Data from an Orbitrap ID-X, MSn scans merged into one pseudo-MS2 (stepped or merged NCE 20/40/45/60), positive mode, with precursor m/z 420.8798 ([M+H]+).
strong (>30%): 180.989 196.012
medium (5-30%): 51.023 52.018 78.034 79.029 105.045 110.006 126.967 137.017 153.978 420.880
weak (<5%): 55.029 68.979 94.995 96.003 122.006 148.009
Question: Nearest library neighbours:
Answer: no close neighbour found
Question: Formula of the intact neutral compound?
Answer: C12H9BrN2O2S4
Question: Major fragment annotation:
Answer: 196.012 C8H8N2S2+; 180.989 C7H5N2S2+
Question: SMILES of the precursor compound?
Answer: S(=O)(=O)(Nc1ccc2nc(SC)sc2c1)c1ccc(Br)s1
Question: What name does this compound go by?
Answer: Cyto6H6
